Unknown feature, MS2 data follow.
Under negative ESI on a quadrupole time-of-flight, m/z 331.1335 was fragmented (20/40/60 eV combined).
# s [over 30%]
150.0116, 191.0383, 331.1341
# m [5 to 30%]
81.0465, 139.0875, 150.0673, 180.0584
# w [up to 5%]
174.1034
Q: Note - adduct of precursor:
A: [M-H]-
Q: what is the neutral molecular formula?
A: C17H21ClN4O
Q: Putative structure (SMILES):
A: Cc1cc(C(=O)N2CCN(c3ccc(Cl)cc3)CC2(C)C)[nH]n1
